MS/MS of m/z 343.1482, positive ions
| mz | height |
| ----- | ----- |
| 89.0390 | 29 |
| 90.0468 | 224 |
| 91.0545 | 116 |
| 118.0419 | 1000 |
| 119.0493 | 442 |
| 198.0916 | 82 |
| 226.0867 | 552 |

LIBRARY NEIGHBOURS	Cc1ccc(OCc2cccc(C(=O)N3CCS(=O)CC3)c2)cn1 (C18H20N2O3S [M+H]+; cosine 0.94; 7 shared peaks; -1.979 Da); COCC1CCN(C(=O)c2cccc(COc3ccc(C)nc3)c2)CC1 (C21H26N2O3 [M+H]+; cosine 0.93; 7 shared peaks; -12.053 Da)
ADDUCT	[M+H]+
FORMULA	C19H22N2O2S
NAME	4-(3-{[(6-methylpyridin-3-yl)oxy]methyl}benzoyl)-1,4-thiazepane
SMILES	Cc1ccc(OCc2cccc(C(=O)N3CCCSCC3)c2)cn1
INSTRUMENT	Bruker timsTOF Pro 2
COLLISION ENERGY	40 eV
CCS	177.1
